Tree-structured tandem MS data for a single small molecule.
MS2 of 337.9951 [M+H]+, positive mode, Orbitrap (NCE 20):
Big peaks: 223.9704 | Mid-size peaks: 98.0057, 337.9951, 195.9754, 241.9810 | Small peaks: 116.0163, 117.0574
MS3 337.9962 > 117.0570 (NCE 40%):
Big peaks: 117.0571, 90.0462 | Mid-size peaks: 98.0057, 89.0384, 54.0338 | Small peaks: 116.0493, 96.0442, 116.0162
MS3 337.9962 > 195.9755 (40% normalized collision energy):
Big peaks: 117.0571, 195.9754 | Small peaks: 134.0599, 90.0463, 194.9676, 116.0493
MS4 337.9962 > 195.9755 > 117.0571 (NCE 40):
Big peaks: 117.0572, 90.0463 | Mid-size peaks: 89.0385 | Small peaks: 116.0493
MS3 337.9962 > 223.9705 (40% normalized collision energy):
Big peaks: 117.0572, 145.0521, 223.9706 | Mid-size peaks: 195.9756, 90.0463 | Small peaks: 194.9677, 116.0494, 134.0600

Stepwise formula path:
C13H13BrN3OS+ -(C5H6BrN2OS)-> C8H7N+
C13H13BrN3OS+ -(C5H6N2OS)-> C8H7BrN+ -(Br)-> C8H7N+
C13H13BrN3OS+ -(C4H6N2S)-> C9H7BrNO+
Q: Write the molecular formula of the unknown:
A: C13H12BrN3OS
Q: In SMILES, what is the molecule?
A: O=C(NCc1nccs1)c1cc(Br)cnc1C1CC1
